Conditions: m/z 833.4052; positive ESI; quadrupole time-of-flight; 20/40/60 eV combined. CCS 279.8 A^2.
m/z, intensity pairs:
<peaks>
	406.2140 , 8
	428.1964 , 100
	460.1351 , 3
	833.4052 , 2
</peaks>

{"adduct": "[2M+Na]+", "formula": "C21H28FN3O4"}
